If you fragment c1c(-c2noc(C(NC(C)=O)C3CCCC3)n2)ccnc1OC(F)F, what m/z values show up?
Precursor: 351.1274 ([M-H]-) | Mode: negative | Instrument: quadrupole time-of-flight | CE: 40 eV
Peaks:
ABUNDANT: 112.076,119.025,154.087,242.093 | LESS ABUNDANT: 92.051,94.064,139.087,169.022,181.097,239.040,240.041,240.047 | LOW ABUNDANCE: 113.061,272.082
CCS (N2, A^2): 188.6
